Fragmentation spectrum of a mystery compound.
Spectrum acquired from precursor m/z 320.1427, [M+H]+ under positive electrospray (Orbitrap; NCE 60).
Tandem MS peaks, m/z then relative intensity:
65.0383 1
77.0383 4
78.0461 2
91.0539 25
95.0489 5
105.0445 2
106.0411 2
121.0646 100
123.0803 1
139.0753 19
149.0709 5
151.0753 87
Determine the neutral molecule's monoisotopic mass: 319.1354. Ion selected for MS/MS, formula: C16H22N3O2S+. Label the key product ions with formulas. 151.0753 C9H11O2+; 139.0753 C8H11O2+; 121.0646 C8H9O+; 95.0489 C6H7O+; 91.0539 C7H7+; 77.0383 C6H5+. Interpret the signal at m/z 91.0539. C7H7+. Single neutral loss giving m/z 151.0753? C7H11N3S. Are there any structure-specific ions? 121.0646 = methoxybenzyl; 91.0539 = benzyl/tropylium; 77.0383 = phenyl. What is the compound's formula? C16H21N3O2S. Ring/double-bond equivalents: 8. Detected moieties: methoxy; secondary amine; thioether; benzene ring; pyrimidine. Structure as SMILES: C(CNCc1ccc(OC)cc1OC)CSc1ncccn1. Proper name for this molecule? N-(2,4-dimethoxybenzyl)-N-[3-(2-pyrimidinylsulfanyl)propyl]amine.
